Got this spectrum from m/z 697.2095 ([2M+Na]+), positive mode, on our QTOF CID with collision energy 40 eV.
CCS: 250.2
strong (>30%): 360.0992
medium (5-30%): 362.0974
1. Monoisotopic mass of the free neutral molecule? 337.1096
2. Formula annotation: C15H19N3O4S
